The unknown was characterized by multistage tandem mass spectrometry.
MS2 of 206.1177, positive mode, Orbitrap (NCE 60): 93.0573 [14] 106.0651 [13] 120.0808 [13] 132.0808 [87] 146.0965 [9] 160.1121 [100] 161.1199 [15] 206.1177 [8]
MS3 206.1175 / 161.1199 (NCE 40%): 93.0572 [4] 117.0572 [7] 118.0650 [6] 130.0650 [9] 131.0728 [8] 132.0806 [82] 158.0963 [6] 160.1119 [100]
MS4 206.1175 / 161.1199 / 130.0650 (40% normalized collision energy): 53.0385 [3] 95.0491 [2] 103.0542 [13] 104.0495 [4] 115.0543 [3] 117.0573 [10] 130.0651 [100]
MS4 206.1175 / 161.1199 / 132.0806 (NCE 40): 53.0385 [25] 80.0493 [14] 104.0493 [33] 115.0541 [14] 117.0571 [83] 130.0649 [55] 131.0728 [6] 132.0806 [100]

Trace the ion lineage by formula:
C12H16NO2+, minus CHO2 gives C11H15N+, minus C2H7 gives C9H8N+
C12H16NO2+, minus CHO2 gives C11H15N+, minus C2H5 gives C9H10N+
- What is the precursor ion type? [M+H]+
- Which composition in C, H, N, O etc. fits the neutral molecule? C12H15NO2
- SMILES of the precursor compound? OC(=O)C1(c2cccnc2)CCCCC1
